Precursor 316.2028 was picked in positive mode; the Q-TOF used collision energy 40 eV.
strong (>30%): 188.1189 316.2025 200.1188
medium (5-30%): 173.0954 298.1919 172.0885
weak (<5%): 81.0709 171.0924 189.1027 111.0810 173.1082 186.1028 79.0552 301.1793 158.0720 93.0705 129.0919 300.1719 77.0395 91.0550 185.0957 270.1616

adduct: [M+H]+
formula: C18H25N3O2
smiles: CC(C)c1ccc2ncnc(NCC3(CO)CCOCC3)c2c1
name: [4-({[6-(propan-2-yl)quinazolin-4-yl]amino}methyl)oxan-4-yl]methanol
